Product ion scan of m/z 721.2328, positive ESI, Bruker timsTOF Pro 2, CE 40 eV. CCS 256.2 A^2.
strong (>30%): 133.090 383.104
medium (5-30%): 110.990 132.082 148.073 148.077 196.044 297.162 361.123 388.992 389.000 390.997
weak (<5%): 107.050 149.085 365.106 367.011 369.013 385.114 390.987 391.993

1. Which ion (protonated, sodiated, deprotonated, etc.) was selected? [2M+H]+
2. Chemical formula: C18H20N2O4S
3. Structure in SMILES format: COc1ccc(NC(C)=O)cc1S(=O)(=O)N1CCCc2ccccc21
